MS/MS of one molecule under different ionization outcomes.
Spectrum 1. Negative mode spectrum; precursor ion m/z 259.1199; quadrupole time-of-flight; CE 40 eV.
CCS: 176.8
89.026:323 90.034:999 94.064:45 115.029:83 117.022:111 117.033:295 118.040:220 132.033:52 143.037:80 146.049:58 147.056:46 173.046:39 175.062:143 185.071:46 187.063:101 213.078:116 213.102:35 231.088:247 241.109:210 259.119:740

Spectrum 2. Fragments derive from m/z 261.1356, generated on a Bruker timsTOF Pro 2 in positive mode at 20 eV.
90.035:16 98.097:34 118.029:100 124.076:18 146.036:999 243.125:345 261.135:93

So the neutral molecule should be 260.1272 from 259.1199 as [M-H]-; 260.1283 from 261.1356 as [M+H]+.
FORMULA: C13H16N4O2
FRAGMENTS: from the [M-H]- precursor, 241.109 C13H13N4O-, 231.088 C11H11N4O2-, 213.078 C11H9N4O-, 175.062 C8H7N4O-, 118.040 C6H4N3-
SMILES: CCC1(O)CCN(C(=O)c2ccc3[nH]nnc3c2)C1
